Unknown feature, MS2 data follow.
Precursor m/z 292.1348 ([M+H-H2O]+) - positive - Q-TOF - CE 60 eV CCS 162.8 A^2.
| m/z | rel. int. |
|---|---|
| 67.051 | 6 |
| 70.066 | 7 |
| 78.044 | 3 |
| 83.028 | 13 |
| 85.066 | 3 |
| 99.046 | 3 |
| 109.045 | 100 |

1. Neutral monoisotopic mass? 309.1376
2. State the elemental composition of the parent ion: C16H19FNO3+
3. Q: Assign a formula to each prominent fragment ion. 109.045 C7H6F+, 99.046 C5H7O2+, 85.066 C5H9O+, 70.066 C4H8N+
4. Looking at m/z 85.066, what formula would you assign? C5H9O+
5. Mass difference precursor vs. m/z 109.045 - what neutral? C9H13NO3
6. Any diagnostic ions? 109.045 = fluorobenzyl
7. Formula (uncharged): C16H20FNO4
8. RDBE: 7
9. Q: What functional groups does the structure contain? carboxylic acid, amide, benzene ring, aryl fluoride
10. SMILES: O=C(O)CCN(C(=O)Cc1ccc(F)cc1)C1CCOCC1
